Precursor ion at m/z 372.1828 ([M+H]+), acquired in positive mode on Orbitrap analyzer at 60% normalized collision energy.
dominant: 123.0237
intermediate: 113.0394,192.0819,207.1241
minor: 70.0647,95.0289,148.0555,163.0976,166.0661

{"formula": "C19H22FN5O2", "smiles": "N1(C(=O)c2cccc(F)c2)CCN(c2cc(N3CCOCC3)ncn2)CC1"}
